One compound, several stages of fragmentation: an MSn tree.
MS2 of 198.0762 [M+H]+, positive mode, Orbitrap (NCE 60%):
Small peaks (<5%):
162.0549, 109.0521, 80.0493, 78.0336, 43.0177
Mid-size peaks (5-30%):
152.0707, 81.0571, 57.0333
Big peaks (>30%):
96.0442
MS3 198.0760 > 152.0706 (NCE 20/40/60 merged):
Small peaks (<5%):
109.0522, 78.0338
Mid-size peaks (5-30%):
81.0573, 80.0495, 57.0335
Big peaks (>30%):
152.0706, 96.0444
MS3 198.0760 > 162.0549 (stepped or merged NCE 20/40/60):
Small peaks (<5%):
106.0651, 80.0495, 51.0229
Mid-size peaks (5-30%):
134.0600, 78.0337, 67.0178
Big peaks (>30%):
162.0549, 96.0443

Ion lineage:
C9H12NO4+ -(CH2O2)-> C8H10NO2+
C9H12NO4+ -(H4O2)-> C9H8NO2+
Q: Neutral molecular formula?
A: C9H11NO4
Q: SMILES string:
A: CC(O)(Cn1ccccc1=O)C(=O)O
